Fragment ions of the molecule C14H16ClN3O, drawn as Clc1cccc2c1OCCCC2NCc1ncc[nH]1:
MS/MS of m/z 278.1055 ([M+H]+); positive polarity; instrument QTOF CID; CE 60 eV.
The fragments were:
strong (>30%): 81.0450 115.0546 117.0703 125.0157 127.0544 131.0496 145.0653
medium (5-30%): 141.0106
